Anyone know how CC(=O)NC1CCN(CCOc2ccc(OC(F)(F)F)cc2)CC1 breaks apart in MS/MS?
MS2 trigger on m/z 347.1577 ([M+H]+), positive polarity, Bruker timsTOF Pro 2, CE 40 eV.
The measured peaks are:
[m/z: 83.0744 | I: 181 | ion: C5H9N+; m/z: 96.0818 | I: 356 | ion: C6H10N+; m/z: 111.1052 | I: 433 | ion: C7H13N+; m/z: 126.0925 | I: 93 | ion: C7H12NO+; m/z: 205.0483 | I: 126 | ion: C9H8F3O2+; m/z: 234.0743 | I: 333 | ion: C10H11F3NO2+; m/z: 288.1218 | I: 1000 | ion: C14H17F3NO2+]
